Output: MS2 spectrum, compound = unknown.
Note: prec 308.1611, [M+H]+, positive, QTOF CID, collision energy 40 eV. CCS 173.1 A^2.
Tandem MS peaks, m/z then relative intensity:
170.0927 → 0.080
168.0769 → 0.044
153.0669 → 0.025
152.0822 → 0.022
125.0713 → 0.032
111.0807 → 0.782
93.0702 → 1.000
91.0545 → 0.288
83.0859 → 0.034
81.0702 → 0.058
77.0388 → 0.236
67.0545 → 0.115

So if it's [M+H]+, the molecule itself is 308.1611 - 1.0073 = 307.1538 Da.
Mass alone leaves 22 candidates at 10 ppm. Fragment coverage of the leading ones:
C15H21N3O4 +2.0 ppm, 100%
C9H22N7O3P +5.4 ppm, 100%
C13H18FN7O -6.1 ppm, 99%
C10H19F2N7O2 -9.8 ppm, 100%
C13H20F3N3O2 +10.0 ppm, 100%
Equal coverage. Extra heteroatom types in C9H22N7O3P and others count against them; C15H21N3O4 stands (+2.0 ppm, RDBE 7).
Interpretation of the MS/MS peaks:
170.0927 C7H12N3O2+, loss of C8H10O2
111.0807 C7H11O+, loss of C8H11N3O3
93.0702 C7H9+, loss of C8H13N3O4
91.0545 C7H7+, loss of C8H15N3O4
81.0702 C6H9+, loss of C9H13N3O4
77.0388 C6H5+, loss of C9H17N3O4
67.0545 C5H7+, loss of C10H15N3O4
Final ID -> O=C(C1OCC2CCCC21)N1CCC(c2n[nH]c(=O)o2)CC1 | C15H21N3O4
